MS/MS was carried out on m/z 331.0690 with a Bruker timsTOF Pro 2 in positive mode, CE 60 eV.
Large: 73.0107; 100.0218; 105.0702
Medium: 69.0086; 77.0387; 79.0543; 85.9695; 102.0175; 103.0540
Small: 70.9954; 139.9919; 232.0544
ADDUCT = [M+H]+
FORMULA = C15H14N4OS2
SMILES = Cc1ccc(Cc2nnc(NC(=O)c3scnc3C)s2)cc1
